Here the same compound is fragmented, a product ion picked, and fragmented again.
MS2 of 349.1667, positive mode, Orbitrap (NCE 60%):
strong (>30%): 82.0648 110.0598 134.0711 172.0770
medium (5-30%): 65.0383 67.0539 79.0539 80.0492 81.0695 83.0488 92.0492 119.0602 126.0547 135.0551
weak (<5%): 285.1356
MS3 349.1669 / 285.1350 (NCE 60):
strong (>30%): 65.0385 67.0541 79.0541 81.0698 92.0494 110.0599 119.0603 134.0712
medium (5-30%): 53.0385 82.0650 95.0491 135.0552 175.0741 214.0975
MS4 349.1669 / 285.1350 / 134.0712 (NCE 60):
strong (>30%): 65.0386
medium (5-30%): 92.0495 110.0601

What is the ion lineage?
C17H22FN4O3+, minus C2H5FO gives C15H17N4O2+, minus C8H9NO2 gives C7H8N3+
Precursor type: [M+H]+. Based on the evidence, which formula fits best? C17H21FN4O3. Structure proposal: Cc1cccc(-c2noc(CC3CCN(C(=O)OCCF)CC3)n2)n1.
